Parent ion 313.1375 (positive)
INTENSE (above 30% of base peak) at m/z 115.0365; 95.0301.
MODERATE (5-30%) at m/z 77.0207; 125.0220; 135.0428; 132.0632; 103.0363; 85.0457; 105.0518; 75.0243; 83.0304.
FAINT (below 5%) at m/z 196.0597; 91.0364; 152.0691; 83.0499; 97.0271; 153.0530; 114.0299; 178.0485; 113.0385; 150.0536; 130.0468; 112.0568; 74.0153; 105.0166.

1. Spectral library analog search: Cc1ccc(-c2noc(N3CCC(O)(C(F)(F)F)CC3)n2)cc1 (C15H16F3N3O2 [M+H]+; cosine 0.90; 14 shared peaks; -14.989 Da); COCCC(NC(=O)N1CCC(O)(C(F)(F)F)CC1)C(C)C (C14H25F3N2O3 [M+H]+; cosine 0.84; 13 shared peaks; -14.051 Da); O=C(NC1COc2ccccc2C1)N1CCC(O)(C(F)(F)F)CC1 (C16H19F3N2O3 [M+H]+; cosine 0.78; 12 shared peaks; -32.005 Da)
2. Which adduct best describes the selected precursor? [M+H]+
3. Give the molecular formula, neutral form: C12H19F3N2O4
4. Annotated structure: O=C(NCC1COCCO1)N1CCC(O)(C(F)(F)F)CC1
5. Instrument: Bruker timsTOF Pro 2
6. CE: 60 eV
7. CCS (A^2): 167.3
